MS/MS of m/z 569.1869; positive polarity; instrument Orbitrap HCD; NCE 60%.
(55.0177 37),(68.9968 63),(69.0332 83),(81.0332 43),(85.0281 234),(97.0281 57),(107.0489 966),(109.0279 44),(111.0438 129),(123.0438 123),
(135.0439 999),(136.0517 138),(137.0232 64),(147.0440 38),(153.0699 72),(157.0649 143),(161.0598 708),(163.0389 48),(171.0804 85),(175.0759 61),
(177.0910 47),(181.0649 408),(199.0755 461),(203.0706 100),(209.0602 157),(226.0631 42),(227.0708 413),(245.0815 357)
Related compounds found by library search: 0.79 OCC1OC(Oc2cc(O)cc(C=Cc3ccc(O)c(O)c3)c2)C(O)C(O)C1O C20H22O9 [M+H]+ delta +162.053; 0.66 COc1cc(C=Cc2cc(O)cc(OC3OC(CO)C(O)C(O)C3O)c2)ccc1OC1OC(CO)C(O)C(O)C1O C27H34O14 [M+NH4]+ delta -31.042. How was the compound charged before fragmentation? [M+H]+. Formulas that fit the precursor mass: C29H33N2O6PS (-0.1 ppm), C26H32O14 (+0.7 ppm), C23H30ClF5N6OS (-2.5 ppm); 344 CHNOPSFCl formulas within 5 ppm. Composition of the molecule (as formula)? C26H32O14. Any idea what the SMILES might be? OC1C(CO)OC(Oc2cc(O)cc(C=Cc3ccc(OC4OC(CO)C(O)C(O)C4O)cc3O)c2)C(O)C1O. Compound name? Mulberroside A. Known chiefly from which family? Moraceae.
